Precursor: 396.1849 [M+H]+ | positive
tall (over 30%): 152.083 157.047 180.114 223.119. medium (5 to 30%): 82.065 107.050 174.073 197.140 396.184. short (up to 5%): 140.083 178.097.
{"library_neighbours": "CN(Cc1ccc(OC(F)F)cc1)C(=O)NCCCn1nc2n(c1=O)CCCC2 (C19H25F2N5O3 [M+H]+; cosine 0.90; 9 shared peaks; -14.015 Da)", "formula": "C18H23F2N5O3", "groups": "urea; benzene ring", "smiles": "C1CCCc2nn(CCCNC(=O)NCc3ccc(OC(F)F)cc3)c(=O)n21", "instrument": "Bruker timsTOF Pro 2", "collision_energy": "20/40/60 eV combined", "ccs": "194.3"}
